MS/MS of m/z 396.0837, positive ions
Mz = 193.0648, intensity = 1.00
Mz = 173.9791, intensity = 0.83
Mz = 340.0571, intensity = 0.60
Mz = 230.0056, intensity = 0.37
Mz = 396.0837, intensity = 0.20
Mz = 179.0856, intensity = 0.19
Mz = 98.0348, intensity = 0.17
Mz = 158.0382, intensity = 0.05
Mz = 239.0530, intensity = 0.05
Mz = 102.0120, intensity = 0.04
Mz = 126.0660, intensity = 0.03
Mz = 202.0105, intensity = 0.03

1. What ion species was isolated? [M+H]+
2. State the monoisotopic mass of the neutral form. 395.0762
3. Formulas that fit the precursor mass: C12H19ClFN7OS2 (-0.2 ppm), C20H17N3O2S2 (+0.5 ppm), C13H15ClN9O2P (-2.7 ppm), C11H14F5N3O7 (+3.1 ppm); 95 CHNOPSFCl formulas within 5 ppm
4. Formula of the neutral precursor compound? C20H17N3O2S2
5. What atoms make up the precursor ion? C20H18N3O2S2+
6. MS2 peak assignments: 340.0571 C17H14N3OS2+, 230.0056 C7H8N3O2S2+, 193.0648 C14H9O+, 179.0856 C14H11+, 173.9791 C4H4N3OS2+
7. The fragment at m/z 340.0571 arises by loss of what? C3H4O
8. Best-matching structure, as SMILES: CCC(=O)Nc1nnc(SCC(=O)c2ccc3c(c2)Cc2ccccc2-3)s1
9. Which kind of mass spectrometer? Orbitrap ID-X
10. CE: NCE 30
